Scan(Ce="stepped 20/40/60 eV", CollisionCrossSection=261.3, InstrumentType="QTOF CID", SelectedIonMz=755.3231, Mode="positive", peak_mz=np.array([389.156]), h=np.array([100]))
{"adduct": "[2M+Na]+", "formula": "C18H21F3N4O"}
